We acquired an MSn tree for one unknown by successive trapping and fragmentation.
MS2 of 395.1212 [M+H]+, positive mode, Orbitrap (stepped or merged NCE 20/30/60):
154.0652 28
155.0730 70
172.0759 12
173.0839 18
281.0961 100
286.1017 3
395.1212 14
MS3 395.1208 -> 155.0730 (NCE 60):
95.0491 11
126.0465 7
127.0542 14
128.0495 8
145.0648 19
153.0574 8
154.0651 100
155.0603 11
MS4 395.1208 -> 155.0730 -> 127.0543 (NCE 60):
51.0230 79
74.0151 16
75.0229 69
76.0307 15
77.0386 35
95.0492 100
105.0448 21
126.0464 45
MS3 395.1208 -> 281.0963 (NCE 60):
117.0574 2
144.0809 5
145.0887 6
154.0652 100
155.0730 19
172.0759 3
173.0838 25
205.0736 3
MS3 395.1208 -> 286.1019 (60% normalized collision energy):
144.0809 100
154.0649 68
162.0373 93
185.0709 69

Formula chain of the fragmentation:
C17H23N4O3S2+ -(C4H6N2S)-> C13H17N2O3S+
C17H23N4O3S2+ -(C2H7NO2S)-> C15H16N3OS+
formula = C17H22N4O3S2
class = Pyrrolidines / Phenylpyrrolidines
smiles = Cc1cnc(NC(=O)c2cc(S(=O)(=O)N(C)C)ccc2N2CCCC2)s1
